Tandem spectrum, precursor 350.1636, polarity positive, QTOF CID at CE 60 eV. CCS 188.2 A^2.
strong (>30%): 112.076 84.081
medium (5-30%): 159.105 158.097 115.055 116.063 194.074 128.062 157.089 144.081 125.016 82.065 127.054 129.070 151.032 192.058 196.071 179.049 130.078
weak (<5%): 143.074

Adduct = [M+H]+
Formula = C18H24ClN3O2
Smiles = CN1CCC(NC(=O)C2CCCC(=O)N2C)C1c1ccc(Cl)cc1
Name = rac-N-[(2R,3S)-2-(4-chlorophenyl)-1-methylpyrrolidin-3-yl]-1-methyl-6-oxopiperidine-2-carboxamide
